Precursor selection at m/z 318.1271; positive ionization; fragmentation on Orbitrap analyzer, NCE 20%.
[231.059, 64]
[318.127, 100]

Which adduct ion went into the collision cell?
[M+H]+
Monoisotopic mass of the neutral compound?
317.1198
Which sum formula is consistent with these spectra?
C16H19N3O2S
Which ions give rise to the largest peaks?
231.059 C12H11N2OS+
What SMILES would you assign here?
C(=O)(c1cc2c3c(sc2nc1N)CCCC3)N1CCOCC1
Known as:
(2-amino-5,6,7,8-tetrahydro[1]benzothieno[2,3-b]pyridin-3-yl)(morpholin-4-yl)methanone
